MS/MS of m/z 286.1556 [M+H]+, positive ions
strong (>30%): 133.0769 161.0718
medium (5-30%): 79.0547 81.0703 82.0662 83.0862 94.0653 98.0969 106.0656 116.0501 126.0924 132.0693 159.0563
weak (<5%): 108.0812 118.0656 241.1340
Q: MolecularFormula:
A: C16H19N3O2
Q: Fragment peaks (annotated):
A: 161.0718 C9H9N2O+; 159.0563 C9H7N2O+; 133.0769 C8H9N2+; 126.0924 C7H12NO+; 106.0656 C7H8N+; 98.0969 C6H12N+; 82.0662 C5H8N+; 81.0703 C6H9+
Q: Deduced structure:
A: NC1CCCCC1C(=O)Nc1ccc(-c2cnco2)cc1
Q: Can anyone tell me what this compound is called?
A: rac-(1R,2S)-2-amino-N-[4-(1,3-oxazol-5-yl)phenyl]cyclohexane-1-carboxamide
Q: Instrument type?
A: Bruker timsTOF Pro 2
Q: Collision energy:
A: 40 eV
Q: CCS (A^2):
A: 176.4
